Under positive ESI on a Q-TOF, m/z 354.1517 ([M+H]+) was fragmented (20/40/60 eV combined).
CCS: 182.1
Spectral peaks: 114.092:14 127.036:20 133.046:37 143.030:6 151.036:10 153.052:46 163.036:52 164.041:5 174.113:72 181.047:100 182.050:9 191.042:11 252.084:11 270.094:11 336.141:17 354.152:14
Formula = C18H21F2NO4
Smiles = O=C(O)CCN(C(=O)C1CC1c1ccc(F)c(F)c1)C1CCOCC1
